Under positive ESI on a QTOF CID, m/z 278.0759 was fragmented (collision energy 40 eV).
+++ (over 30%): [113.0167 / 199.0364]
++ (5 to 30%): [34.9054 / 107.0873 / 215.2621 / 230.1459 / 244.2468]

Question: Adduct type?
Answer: [M+H-CH3OH]+
Question: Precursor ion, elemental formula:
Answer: C13H13FN3OS+
Question: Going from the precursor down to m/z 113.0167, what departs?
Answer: C9H8FNO
Question: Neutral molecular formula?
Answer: C14H16FN3O2S
Question: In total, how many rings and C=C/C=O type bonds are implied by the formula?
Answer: 8
Question: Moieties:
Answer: methoxy; urea; benzene ring; thiazole; aryl fluoride
Question: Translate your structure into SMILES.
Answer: COCc1csc(NC(=O)NCCc2ccccc2F)n1
